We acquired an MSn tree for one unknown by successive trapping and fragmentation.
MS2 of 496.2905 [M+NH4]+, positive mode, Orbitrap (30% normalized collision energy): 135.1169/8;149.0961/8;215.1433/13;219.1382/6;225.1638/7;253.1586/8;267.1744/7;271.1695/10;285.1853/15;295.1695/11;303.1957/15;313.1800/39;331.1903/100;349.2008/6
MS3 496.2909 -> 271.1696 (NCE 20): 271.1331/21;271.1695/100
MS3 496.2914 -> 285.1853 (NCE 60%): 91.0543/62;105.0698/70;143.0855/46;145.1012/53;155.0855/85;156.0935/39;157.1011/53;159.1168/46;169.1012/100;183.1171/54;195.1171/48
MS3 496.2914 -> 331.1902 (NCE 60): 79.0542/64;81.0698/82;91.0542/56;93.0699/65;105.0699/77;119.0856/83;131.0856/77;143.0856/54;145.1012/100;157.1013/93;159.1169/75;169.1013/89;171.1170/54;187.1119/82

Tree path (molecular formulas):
C26H42NO8+ -(C8H19NO6)-> C18H23O2+
C26H42NO8+ -(C7H17NO6)-> C19H25O2+
C26H42NO8+ -(C6H15NO4)-> C20H27O4+
{"formula": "C26H38O8", "class": "Organoheterocyclic compounds / Naphthopyrans", "smiles": "CC(=O)OC1C(OC(=O)C(C)C)C2(C)OC3(CCC2(C)C2CCCC4(CO4)C12C)COC(=O)C3"}
